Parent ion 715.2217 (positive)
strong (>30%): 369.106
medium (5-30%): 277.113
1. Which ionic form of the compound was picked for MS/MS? [2M+Na]+
2. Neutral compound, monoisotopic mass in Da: 346.1163
3. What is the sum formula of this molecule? C15H20F2N2O3S
4. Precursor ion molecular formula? C30H40F4N4NaO6S2+
5. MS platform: Bruker timsTOF Pro 2
6. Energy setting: 60 eV
7. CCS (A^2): 243.8
